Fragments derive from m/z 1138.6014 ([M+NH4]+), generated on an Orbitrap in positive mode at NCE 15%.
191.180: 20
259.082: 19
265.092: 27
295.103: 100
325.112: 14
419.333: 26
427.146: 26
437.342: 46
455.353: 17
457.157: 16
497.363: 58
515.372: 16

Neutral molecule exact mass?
1120.5666
From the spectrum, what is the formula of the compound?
C54H88O24
Chemical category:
Prenol lipids / Triterpenoids
Natural-product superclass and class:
Terpenoids / Triterpenoids / Oleanane triterpenoids
Elucidated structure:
C123C(O)CC4(C)C5(C)CCC6C(C)(C)C(OC7OCC(OC8OC(CO)C(O)C(O)C8OC8OCC(O)C(O)C8O)C(O)C7OC7OC(CO)C(O)C(O)C7O)CCC6(C)C5CCC4(OC1O)C2CC(C)(C)CC3OC(C)=O
Known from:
Anagallis arvensis
